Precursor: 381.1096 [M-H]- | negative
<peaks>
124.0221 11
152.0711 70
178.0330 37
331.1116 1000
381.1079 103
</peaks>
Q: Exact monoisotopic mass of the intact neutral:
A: 382.1163
Q: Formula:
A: C18H20F2N2O3S
Q: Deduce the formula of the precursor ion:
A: C18H19F2N2O3S-
Q: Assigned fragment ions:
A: 331.1116 C17H19N2O3S-, 178.0330 C9H8NOS-, 152.0711 C8H10NO2-
Q: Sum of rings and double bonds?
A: 9
Q: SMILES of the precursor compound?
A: O=C(CCN1C(=O)C2CCCCC2C1=O)Nc1ccccc1SC(F)F
Q: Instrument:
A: Bruker timsTOF Pro 2
Q: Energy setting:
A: 20 eV
Q: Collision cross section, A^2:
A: 192.3
